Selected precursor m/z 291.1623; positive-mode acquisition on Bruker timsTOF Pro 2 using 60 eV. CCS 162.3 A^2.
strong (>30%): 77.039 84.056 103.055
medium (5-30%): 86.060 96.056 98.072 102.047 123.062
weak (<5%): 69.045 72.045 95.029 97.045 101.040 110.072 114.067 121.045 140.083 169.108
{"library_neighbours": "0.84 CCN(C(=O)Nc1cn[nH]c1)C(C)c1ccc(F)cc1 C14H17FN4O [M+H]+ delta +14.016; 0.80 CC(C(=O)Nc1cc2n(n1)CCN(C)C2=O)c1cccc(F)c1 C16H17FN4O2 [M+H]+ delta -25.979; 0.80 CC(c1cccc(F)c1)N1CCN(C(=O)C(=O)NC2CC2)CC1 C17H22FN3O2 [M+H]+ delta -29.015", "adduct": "[M+H]+", "neutral_mass": "290.1543", "candidate_formulas": "C15H19FN4O (+2.5 ppm), C14H24ClFN2O (-3.8 ppm), C15H22N4S (-5.1 ppm), C14H23FO5 (+7.1 ppm), C8H16F2N10 (+7.8 ppm); 17 CHNOPSFCl formulas within 10 ppm", "formula": "C15H19FN4O", "diagnostic_ions": "77.039 = phenyl", "smiles": "Fc1ccccc1C(C)N1CCOC(c2nncn2C)C1", "name": "4-[1-(2-fluorophenyl)ethyl]-2-(4-methyl-4H-1,2,4-triazol-3-yl)morpholine"}
